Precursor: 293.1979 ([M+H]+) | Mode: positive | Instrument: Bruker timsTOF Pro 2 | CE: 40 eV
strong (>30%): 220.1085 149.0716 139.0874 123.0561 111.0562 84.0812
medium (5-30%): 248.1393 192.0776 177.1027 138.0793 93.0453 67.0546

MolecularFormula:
C15H24N4O2
SMILES:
CCNC(=O)N1CCC(Nc2cccc(OCC)n2)CC1
Which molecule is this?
4-[(6-ethoxypyridin-2-yl)amino]-N-ethylpiperidine-1-carboxamide
